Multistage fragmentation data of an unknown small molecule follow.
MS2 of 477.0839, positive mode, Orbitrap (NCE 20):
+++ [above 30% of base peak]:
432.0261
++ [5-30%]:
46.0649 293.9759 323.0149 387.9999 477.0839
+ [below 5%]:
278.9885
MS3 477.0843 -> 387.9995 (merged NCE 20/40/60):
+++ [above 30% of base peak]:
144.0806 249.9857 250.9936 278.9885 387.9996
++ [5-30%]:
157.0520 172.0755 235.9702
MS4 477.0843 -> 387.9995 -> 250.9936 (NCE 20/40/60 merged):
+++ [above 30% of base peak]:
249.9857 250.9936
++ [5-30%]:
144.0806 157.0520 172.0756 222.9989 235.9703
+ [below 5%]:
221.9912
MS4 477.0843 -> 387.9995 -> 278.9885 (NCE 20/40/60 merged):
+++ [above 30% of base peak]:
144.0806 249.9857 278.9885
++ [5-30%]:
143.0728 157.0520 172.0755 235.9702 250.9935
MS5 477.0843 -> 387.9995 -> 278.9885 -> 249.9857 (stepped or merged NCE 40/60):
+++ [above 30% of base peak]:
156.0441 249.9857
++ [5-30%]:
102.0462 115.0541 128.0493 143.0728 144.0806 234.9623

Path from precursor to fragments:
C22H26BrN2O3S+ -(C4H11NO)-> C18H15BrNO2S+ -(C6H5S)-> C12H10BrNO2+ -(CHO)-> C11H9BrNO+
Q: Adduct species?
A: [M+H]+
Q: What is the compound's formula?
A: C22H25BrN2O3S
Q: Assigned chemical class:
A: Organoheterocyclic compounds > Indoles and derivatives > Indolecarboxylic acids and derivatives
Q: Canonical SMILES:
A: CCOC(=O)c1c(CSc2ccccc2)n(C)c2cc(Br)c(O)c(CN(C)C)c12
Q: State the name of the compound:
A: Arbidol
